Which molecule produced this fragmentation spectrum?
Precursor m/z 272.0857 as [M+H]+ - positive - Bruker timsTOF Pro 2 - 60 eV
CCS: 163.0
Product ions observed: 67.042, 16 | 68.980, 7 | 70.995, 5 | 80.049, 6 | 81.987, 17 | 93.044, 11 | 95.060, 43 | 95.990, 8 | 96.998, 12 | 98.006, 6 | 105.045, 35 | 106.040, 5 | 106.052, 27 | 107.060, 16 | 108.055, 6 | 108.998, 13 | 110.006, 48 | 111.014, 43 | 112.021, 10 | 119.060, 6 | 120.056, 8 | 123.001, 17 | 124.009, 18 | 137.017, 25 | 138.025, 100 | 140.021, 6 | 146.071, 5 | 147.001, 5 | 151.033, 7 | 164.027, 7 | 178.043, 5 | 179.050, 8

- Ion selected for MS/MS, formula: C14H14N3OS+
- Fragment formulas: 96.998 C4H3NS+, 95.990 C4H2NS+, 81.987 C4H2S+
- Any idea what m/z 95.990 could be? C4H2NS+
- How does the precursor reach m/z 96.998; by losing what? C10H11N2O
- State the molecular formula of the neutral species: C14H13N3OS
- Connectivity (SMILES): Cn1cc(-c2csc(COc3ccccc3)n2)cn1
